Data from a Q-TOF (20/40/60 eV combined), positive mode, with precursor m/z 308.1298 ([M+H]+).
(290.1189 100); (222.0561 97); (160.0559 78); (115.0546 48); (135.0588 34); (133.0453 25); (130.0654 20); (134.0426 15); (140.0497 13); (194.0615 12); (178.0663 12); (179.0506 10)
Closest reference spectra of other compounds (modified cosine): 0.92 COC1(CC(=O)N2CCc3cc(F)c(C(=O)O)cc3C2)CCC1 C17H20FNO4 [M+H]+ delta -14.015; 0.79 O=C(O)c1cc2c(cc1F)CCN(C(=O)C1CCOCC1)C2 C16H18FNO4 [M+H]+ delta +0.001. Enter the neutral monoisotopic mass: 307.1220. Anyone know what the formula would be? C16H18FNO4. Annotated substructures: carboxylic acid; amide; alcohol; benzene ring; aryl fluoride. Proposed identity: 6-fluoro-2-[2-(1-hydroxycyclobutyl)acetyl]-1,2,3,4-tetrahydroisoquinoline-7-carboxylic acid. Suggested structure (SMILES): O=C(O)c1cc2c(cc1F)CCN(C(=O)CC1(O)CCC1)C2.
